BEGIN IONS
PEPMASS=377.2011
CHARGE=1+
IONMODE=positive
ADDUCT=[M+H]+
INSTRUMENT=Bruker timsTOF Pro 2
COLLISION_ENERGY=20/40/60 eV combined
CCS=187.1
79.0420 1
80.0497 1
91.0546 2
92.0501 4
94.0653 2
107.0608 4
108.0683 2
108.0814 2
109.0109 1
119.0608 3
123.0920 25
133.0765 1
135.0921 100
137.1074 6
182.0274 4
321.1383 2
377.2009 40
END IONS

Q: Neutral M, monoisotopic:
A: 376.1933
Q: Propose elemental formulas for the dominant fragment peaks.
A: 137.1074 C8H13N2+, 135.0921 C8H11N2+, 123.0920 C7H11N2+
Q: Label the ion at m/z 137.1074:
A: C8H13N2+
Q: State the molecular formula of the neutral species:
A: C19H28N4O2S
Q: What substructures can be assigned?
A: secondary amine; aniline nitrogen; sulfonamide; benzene ring; pyridine
Q: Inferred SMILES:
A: CN(C)c1ccncc1CNCc1ccccc1S(=O)(=O)NC(C)(C)C
Q: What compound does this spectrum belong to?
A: N-tert-butyl-2-[({[4-(dimethylamino)pyridin-3-yl]methyl}amino)methyl]benzene-1-sulfonamide
